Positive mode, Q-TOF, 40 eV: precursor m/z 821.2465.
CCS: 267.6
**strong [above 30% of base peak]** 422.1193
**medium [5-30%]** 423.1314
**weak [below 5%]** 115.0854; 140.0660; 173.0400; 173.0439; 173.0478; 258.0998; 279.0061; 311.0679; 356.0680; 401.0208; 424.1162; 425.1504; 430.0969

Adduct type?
[2M+Na]+
Top-ranked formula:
C17H17N7O5
Functional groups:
nitro, urea, benzene ring, morpholine, pyrazole
What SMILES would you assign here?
Cn1cc(-c2nc(C3COCCN3C(=O)Nc3cccc([N+](=O)[O-])c3)no2)cn1
